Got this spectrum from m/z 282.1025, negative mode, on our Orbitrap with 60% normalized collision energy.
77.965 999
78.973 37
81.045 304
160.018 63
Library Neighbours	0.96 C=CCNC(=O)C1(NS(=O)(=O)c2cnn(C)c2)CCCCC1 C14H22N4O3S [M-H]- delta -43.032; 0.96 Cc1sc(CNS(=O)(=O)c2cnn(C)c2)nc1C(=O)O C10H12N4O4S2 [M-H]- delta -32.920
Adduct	[M-H]-
Candidate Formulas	C9H19FN3O4P (+0.2 ppm), C11H17N5O2S (-1.8 ppm), C8H15F2N5O4 (+2.0 ppm), C10H21NO6S (+2.9 ppm); 12 CHNOPSFCl formulas within 5 ppm
Formula	C11H17N5O2S
Fragments	160.018 C4H6N3O2S-, 81.045 C4H5N2-, 77.965 NO2S-
Smiles	Cc1c(C(C)NS(=O)(=O)c2cnn(C)c2)cnn1C
